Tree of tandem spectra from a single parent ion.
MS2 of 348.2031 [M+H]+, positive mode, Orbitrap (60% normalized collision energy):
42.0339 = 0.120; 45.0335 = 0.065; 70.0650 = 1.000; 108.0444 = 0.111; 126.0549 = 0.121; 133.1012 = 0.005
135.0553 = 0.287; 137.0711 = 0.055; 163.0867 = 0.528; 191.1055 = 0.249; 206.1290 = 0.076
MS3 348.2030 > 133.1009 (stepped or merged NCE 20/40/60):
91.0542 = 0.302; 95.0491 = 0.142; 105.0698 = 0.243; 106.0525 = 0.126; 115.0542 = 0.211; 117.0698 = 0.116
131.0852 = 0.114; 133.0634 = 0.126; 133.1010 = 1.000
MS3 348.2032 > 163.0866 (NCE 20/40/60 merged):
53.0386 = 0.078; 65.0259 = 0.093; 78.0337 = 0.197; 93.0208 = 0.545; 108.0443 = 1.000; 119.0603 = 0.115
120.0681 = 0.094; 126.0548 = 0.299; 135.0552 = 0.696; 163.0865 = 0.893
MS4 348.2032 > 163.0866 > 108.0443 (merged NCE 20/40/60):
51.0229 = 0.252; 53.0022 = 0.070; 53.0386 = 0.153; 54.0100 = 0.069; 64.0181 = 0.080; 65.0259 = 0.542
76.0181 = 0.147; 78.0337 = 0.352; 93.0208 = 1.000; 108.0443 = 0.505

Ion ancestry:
C17H26N5O3+ -(C8H15N3O2)-> C9H11N2O+ -(C3H5N)-> C6H6NO+
Candidate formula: C17H25N5O3
Canonical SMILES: CCOC(C)c1noc(CN2CCN(c3cncc(OC)c3)CC2)n1
